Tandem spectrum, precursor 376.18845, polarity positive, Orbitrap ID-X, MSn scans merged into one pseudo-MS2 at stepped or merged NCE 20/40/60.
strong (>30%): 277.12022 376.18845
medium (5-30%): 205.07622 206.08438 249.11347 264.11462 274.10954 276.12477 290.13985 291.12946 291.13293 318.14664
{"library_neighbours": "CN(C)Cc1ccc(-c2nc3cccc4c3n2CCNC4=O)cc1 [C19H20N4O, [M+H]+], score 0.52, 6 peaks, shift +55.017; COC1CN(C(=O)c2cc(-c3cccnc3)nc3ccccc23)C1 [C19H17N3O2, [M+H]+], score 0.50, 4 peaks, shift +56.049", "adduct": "[M+H]+", "candidate_formulas": "C18H30ClNO5 (-0.2 ppm), C20H21N7O (+1.1 ppm), C19H31ClFNOS (+3.4 ppm); 38 CHNOPSFCl formulas within 5 ppm", "formula": "C20H21N7O", "fragments": "318.14664 C17H16N7+, 277.12022 C15H13N6+, 276.12477 C16H14N5+, 274.10954 C16H12N5+, 249.11347 C15H13N4+", "smiles": "CC1COCCN1c1cc(-c2ccnn2C)c2ccnc(-c3ccn[nH]3)c2n1"}
